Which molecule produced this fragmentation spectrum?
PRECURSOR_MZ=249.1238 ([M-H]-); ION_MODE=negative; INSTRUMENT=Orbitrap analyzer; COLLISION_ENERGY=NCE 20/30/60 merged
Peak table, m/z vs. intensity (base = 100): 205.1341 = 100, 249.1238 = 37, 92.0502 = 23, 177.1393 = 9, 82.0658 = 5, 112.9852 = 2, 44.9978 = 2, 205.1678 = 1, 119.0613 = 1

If [M-H]- is correct, the neutral compound is 249.1238 + 1.0073 = 250.1311 Da.
Searched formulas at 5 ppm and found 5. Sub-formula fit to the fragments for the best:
C7H19N6O2P +1.5 ppm, 91%
C11H20F2N2S -1.8 ppm, 26%
C13H18N2O3 -2.7 ppm, 98%
Result: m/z 177.1393 explained (C11H17N2-, C13H18N2O3); not explained (C7H19N6O2P).
Highest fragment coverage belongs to C13H18N2O3, which deviates by -2.7 ppm and has RDBE 6.
Can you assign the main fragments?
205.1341 C12H17N2O-, loss of carbon dioxide (CO2)
177.1393 C11H17N2-, loss of C2O3
92.0502 C6H6N-, loss of C7H11NO3
82.0658 C5H8N-, loss of C8H9NO3
Fragments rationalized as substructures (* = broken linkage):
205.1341 *C(CC(C)C)NC(=O)c1ncccc1C
92.0502 *c1ncccc1C
82.0658 *NC(*)CC(C)C
Identified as Cc1cccnc1C(=O)NC(CC(C)C)C(=O)O (molecular formula C13H18N2O3).
